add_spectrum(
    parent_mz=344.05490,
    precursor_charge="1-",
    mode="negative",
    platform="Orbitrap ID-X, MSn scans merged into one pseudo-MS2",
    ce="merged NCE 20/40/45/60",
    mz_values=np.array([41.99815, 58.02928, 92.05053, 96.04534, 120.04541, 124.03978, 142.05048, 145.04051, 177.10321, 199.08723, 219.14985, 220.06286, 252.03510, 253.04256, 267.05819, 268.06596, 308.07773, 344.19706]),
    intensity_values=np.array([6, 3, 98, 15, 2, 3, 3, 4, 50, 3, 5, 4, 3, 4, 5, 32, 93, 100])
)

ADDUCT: [M+Cl]-
FORMULA: C13H13F2N5S
FRAGMENTS: 308.07773 C13H12F2N5S-; 268.06596 C13H10N5S-; 253.04256 C12H7N5S-
RDBE: 9
SMILES: CCc1cc2c(Nc3cnn(C)c3C(F)F)ncnc2s1
